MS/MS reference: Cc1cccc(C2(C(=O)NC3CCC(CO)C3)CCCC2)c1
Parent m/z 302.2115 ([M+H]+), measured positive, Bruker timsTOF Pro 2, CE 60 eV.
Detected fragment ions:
         m/z    INTENSITY
-------------------------
     77.0388            7
     79.0544           11
     81.0703            4
    103.0546            5
    105.0701          100
Ion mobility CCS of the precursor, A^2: 173.8
